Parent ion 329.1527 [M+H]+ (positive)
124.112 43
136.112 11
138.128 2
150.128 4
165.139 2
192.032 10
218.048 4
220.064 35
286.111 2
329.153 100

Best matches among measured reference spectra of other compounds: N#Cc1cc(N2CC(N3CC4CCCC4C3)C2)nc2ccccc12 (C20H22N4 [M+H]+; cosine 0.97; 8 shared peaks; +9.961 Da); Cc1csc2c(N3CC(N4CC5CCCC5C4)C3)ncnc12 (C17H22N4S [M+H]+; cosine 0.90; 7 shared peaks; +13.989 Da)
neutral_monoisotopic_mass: 328.1455
Empirical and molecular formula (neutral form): C18H21ClN4
Equivalents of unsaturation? 10
Inferred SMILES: Clc1ccc2nc(N3CC(N4CC5CCCC5C4)C3)cnc2c1
Instrument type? Orbitrap ID-X
Energy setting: NCE 20
